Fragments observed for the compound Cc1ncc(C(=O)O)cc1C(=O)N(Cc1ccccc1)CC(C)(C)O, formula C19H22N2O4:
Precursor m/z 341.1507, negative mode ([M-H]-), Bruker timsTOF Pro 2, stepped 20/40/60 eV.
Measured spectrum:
msms <- data.frame(mass = c(92.052, 146.049, 225.104, 237.104, 239.119, 341.152),
  int = c(67, 15, 40, 20, 92, 100),
  label = c("C6H6N-", "C8H6N2O-", "C14H13N2O-", "C15H13N2O-", "C15H15N2O-", "C19H21N2O4-"))
